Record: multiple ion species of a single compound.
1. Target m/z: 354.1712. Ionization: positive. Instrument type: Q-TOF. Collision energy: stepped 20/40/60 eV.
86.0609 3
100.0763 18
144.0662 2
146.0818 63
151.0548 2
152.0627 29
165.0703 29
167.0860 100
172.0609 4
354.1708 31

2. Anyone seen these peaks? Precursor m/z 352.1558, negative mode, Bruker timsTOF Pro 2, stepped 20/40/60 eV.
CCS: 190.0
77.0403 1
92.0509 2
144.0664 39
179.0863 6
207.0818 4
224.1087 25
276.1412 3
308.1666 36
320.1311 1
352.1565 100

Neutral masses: 353.1639 from 354.1712 as [M+H]+, 353.1631 from 352.1558 as [M-H]-.
FORMULA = C21H23NO4
FRAGMENTS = from the [M+H]+ precursor, 172.0609 C7H10NO4+; 167.0860 C13H11+; 165.0703 C13H9+; 146.0818 C6H12NO3+; 100.0763 C5H10NO+
SMILES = COC1(C(=O)O)CCN(C(=O)CC(c2ccccc2)c2ccccc2)C1
NAME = 1-(3,3-diphenylpropanoyl)-3-methoxypyrrolidine-3-carboxylic acid
